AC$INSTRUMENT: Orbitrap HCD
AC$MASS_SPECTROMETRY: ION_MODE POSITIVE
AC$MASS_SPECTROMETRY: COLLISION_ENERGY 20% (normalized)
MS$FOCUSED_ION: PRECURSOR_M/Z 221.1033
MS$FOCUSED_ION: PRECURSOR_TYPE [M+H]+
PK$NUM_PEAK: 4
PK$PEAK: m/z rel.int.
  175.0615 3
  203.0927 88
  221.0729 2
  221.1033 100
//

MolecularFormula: C10H12N4O2
Tentative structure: CCn1cc(C(=O)O)c(-c2cnn(C)c2)n1
